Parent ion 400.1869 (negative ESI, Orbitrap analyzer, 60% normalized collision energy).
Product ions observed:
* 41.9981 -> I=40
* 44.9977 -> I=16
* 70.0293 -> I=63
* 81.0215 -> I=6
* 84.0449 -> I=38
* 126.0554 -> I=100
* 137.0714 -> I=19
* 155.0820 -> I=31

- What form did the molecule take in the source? [M+HCOO]-
- Candidate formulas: C15H26ClN7O (-0.1 ppm), C17H29ClF3NO (-0.8 ppm), C20H25N3O3 (-2.5 ppm), C12H27ClFN7O2 (-3.3 ppm); 20 CHNOPSFCl formulas within 5 ppm
- Which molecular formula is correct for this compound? C20H25N3O3
- Give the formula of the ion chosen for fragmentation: C21H26N3O5-
- Determine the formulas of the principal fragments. 155.0820 C7H11N2O2-, 126.0554 C6H8NO2-, 84.0449 C4H6NO-, 70.0293 C3H4NO-, 41.9981 CNO-
- What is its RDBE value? 10
- Putative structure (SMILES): CC1(C(=O)NC2CC(=O)N(C3CC3c3ccccc3)C2)CCC(=O)NC1
